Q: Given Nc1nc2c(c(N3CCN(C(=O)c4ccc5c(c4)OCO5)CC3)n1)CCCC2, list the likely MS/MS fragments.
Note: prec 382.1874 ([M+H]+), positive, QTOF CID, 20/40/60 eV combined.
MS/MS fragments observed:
121.0290	17
149.0238	100
218.0815	11
382.1884	80
